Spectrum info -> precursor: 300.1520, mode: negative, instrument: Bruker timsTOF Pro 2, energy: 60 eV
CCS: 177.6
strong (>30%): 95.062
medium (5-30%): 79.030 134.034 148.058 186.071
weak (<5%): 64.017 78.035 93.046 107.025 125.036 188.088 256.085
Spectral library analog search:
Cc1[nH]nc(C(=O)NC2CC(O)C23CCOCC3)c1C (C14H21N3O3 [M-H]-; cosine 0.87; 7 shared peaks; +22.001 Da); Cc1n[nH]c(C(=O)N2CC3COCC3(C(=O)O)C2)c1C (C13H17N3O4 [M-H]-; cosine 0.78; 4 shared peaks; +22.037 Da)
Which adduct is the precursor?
[M-H]-
Possible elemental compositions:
C9H22ClF2N7 (-0.2 ppm), C17H20FN3O (+0.8 ppm), C10H25FN3O4P (+8.7 ppm); 21 CHNOPSFCl formulas within 10 ppm
Chemical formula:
C17H20FN3O
Which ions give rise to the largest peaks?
186.071 C12H9FN-, 148.058 C9H7FN-, 95.062 C5H7N2-, 79.030 C4H3N2-
Deduced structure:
Cc1[nH]nc(C(=O)NCC2(c3ccc(F)cc3)CCC2)c1C
